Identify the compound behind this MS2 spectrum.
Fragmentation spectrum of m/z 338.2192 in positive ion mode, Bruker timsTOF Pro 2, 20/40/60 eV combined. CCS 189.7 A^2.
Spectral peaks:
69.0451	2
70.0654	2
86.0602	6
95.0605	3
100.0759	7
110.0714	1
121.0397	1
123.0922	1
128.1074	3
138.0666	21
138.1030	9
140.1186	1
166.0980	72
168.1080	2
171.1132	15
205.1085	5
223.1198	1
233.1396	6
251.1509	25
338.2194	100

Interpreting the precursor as [M+H]+ gives M = 338.2192 - 1.0073, i.e. 337.2119 Da.
There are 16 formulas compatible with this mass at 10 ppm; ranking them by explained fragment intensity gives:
C16H27N5O3 +1.6 ppm, 100%
C14H24FN9 -5.8 ppm, 77%
C16H27F4N3 -6.5 ppm, 68%
C10H28N9O2P +4.6 ppm, 45%
C11H25F2N9O -9.2 ppm, 45%
m/z 251.1509 unexplained by C14H24FN9; explained by C16H27N5O3 as C12H19N4O2+.
Selected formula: C16H27N5O3 (error +1.6 ppm, RDBE 6).
My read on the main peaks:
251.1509 C12H19N4O2+, loss of morpholine (C4H9NO)
233.1396 C12H17N4O+, loss of C4H11NO2
205.1085 C10H13N4O+, loss of C6H15NO2
171.1132 C8H15N2O2+, loss of C8H13N3O
166.0980 C8H12N3O+, loss of C8H16N2O2
138.1030 C7H12N3+, loss of C9H16N2O3
138.0666 C6H8N3O+, loss of C10H20N2O2
100.0759 C5H10NO+, loss of C11H18N4O2; methylene-morpholinium
86.0602 C4H8NO+, loss of C12H20N4O2
For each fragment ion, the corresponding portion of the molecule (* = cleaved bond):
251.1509 *CCCNC(=O)C(=O)Nc1c(C)nn(CC)c1C
171.1132 *C(=O)NCCCN1CCOCC1
166.0980 *C(=O)Nc1c(C)nn(CC)c1C
138.1030 *Nc1c(C)nn(CC)c1C
This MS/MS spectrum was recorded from CCn1nc(C)c(NC(=O)C(=O)NCCCN2CCOCC2)c1C, which has the formula C16H27N5O3.
